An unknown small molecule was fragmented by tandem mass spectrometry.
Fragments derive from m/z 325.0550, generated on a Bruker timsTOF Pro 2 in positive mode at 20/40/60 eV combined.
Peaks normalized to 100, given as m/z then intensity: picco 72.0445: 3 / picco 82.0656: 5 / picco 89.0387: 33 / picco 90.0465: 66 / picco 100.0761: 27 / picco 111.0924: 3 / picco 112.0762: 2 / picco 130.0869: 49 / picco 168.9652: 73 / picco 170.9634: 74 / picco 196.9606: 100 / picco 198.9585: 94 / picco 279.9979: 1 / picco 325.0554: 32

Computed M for [M+H]+: 325.0550 - 1.0073 = 324.0477
The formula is C14H17BrN2O2 (+1.2 ppm, RDBE 7).
Subformula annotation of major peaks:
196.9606 C8H6BrO+, loss of C6H12N2O
168.9652 C7H6Br+, loss of C7H12N2O2
111.0924 C6H11N2+, loss of C8H7BrO2
100.0761 C5H10NO+, loss of C9H8BrNO
90.0465 C7H6+, loss of C7H12BrN2O2
89.0387 C7H5+, loss of C7H13BrN2O2
82.0656 C5H8N+, loss of C9H10BrNO2
72.0445 C3H6NO+, loss of C11H12BrNO
Pieces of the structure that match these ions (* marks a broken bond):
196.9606 *C(=O)c1cc(C)cc(Br)c1
168.9652 *c1cc(C)cc(Br)c1
90.0465 *c1cc(*)cc(C)c1
89.0387 *c1cc(*)cc(C)c1
Here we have 1-(3-bromo-5-methylbenzoyl)-N-ethylazetidine-3-carboxamide, C14H17BrN2O2, whose SMILES is CCNC(=O)C1CN(C(=O)c2cc(C)cc(Br)c2)C1.
